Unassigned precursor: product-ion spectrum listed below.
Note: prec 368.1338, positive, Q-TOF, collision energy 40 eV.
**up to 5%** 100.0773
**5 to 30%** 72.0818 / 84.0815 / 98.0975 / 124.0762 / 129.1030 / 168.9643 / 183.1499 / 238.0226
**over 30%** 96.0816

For [M+H]+ the neutral molecule weighs 368.1338 - 1.0073 = 367.1265.
Elemental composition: C17H26BrN3O, +1.6 ppm, RDBE 6.
The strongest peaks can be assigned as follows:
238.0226 C11H13BrN+, loss of C6H14N2O
183.1499 C10H19N2O+, loss of C7H8BrN
129.1030 C6H13N2O+, loss of C11H14BrN
124.0762 C7H10NO+, loss of C10H17BrN2
96.0816 C6H10N+, loss of C11H17BrN2O
84.0815 C5H10N+, loss of C12H17BrN2O; tetrahydropyridinium (piperidine type)
72.0818 C4H10N+, loss of C13H17BrN2O
Note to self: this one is CCCNC(=O)CN1CCC(NCc2cccc(Br)c2)CC1, C17H26BrN3O.
